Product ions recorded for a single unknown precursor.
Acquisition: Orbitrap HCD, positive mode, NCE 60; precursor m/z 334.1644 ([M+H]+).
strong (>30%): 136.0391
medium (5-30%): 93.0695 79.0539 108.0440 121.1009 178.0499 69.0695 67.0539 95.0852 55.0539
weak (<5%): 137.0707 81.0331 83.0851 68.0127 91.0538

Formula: C18H23NO5
Smiles: C1(CCC(=O)Nc2ccc(OC(C)=O)cc2C(=O)O)CCCCC1
